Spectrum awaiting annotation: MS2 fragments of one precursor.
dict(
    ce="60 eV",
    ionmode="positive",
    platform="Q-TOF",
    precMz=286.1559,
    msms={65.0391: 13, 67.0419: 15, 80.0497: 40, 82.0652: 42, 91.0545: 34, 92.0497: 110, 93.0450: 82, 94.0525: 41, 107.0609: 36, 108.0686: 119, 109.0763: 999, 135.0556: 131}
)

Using [M+H]+, the arithmetic 286.1559 - 1.0073 gives 285.1486 Da for M.
formula_candidates=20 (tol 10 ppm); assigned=C16H19N3O2; error=+3.1 ppm; rdbe=9
Sub-formulas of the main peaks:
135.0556 C7H7N2O+, loss of C9H13NO
109.0763 C6H9N2+, loss of C10H11NO2
108.0686 C6H8N2+, loss of C10H12NO2
94.0525 C5H6N2+, loss of C11H14NO2
93.0450 C5H5N2+, loss of C11H15NO2
92.0497 C6H6N+, loss of C10H14N2O2
80.0497 C5H6N+, loss of C11H14N2O2
Bond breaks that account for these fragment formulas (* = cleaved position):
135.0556 *C(=O)Nc1ccncc1C
109.0763 *Nc1ccncc1C
108.0686 *Nc1ccncc1C
94.0525 *Nc1ccncc1*
These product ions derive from Cc1cnccc1NC(=O)NC(CO)Cc1ccccc1, molecular formula C16H19N3O2.
